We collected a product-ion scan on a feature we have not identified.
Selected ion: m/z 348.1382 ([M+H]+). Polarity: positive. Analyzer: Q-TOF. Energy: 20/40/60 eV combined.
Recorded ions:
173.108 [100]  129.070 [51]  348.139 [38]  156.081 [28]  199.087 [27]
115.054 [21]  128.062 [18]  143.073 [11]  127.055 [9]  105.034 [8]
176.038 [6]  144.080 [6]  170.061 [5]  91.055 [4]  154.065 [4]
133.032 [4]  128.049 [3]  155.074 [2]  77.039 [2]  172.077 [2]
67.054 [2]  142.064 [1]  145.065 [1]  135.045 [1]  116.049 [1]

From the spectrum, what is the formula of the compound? C17H21N3O3S
Suggested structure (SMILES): N#CC1CN(C(=O)NCC2CCCS2(=O)=O)CC1c1ccccc1
